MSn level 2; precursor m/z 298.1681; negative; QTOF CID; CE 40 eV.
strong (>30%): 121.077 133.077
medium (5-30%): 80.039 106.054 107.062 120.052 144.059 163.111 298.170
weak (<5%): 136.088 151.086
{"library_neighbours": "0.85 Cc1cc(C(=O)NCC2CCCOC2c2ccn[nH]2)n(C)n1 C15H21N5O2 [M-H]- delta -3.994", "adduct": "[M-H]-", "candidate_formulas": "C16H21N5O (+2.6 ppm), C14H26N3O2P (-3.0 ppm), C12H26FNO6 (+3.2 ppm), C16H29NS2 (+4.1 ppm); 16 CHNOPSFCl formulas within 10 ppm", "formula": "C16H21N5O", "fragments": "144.059 C8H6N3-, 136.088 C7H10N3-, 133.077 C8H9N2-, 121.077 C7H9N2-, 107.062 C6H7N2-, 106.054 C6H6N2-, 80.039 C4H4N2-", "smiles": "Cn1cc(CNCC2CCCOC2c2ccn[nH]2)cc1C#N"}
